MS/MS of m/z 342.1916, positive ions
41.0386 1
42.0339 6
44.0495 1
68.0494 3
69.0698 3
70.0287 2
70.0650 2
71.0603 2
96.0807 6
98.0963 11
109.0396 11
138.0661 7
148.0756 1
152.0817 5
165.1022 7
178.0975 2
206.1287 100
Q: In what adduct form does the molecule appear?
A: [M+H]+
Q: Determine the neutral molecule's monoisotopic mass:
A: 341.1852
Q: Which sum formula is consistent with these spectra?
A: C18H23N5O2
Q: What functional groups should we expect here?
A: piperidine, pyrimidine
Q: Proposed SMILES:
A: Cn1cnc(N2CCC(COc3cc(C4CC4)ncn3)CC2)cc1=O
Q: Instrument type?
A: Orbitrap ID-X, MSn scans merged into one pseudo-MS2
Q: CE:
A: NCE 15/20/40/60 merged
